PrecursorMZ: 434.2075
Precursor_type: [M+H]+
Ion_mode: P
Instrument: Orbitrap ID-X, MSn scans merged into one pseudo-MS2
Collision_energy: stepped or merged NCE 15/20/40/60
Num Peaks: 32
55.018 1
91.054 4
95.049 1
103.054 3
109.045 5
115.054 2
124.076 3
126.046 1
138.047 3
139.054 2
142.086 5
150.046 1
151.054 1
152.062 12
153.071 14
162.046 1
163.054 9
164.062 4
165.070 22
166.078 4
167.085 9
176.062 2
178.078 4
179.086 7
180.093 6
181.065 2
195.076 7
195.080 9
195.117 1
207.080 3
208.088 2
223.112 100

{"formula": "C25H27N3O4", "groups": "amide, imide, urea, benzene ring", "smiles": "CC1Cc2cc(-c3ccc(CNC(=O)C4CCC5(CC4)NC(=O)NC5=O)cc3)ccc2O1"}
